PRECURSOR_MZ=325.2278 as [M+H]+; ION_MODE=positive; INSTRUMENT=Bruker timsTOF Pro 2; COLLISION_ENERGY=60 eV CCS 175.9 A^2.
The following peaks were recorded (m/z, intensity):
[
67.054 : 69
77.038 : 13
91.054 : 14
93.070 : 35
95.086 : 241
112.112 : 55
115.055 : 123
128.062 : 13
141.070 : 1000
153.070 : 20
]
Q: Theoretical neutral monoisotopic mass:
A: 324.2202
Q: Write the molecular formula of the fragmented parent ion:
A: C21H29N2O+
Q: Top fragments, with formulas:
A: 141.070 C11H9+; 112.112 C7H14N+; 95.086 C7H11+; 93.070 C7H9+; 67.054 C5H7+
Q: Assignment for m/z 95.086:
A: C7H11+
Q: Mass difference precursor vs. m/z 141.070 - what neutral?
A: C10H20N2O
Q: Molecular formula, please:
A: C21H28N2O
Q: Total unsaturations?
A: 9
Q: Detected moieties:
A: amide; tertiary amine; benzene ring
Q: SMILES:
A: CN(C)C1(CNC(=O)Cc2cccc3ccccc23)CCCCC1
